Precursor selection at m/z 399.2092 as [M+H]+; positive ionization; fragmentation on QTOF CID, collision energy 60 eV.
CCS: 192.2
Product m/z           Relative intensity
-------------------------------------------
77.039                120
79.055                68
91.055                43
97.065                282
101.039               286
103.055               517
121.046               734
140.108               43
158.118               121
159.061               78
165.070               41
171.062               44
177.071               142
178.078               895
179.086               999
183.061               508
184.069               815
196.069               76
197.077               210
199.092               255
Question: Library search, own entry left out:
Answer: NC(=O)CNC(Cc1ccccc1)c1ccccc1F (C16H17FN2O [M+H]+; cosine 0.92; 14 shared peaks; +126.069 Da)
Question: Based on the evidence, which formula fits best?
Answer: C23H27FN2O3
Question: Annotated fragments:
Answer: 199.092 C14H12F+; 197.077 C14H10F+; 196.069 C14H9F+; 158.118 C8H16NO2+; 140.108 C8H14NO+; 121.046 C8H6F+; 97.065 C6H9O+
Question: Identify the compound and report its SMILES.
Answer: O=C(NC(Cc1ccccc1)c1ccccc1F)N1CCOC2(CCOCC2)C1
